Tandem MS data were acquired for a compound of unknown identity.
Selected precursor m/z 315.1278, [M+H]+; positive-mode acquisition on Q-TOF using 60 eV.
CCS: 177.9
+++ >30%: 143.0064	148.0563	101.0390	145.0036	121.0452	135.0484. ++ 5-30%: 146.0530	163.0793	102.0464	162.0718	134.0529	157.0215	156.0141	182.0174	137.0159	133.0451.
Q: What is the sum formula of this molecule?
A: C15H20ClFN2O2
Q: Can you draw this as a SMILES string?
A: CCNC(=O)CCN1CCOC(c2ccc(F)c(Cl)c2)C1
Q: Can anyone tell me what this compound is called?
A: 3-[2-(3-chloro-4-fluorophenyl)morpholin-4-yl]-N-ethylpropanamide
